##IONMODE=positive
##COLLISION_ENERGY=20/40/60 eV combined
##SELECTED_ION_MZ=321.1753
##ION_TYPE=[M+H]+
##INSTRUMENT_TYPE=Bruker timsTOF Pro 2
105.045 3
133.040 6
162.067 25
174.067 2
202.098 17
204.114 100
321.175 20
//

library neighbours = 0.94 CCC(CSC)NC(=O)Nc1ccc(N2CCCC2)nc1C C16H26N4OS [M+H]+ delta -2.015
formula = C16H24N4OS
smiles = Cc1nc(N2CCCC2)ccc1NC(=O)N(C)C1CCSC1
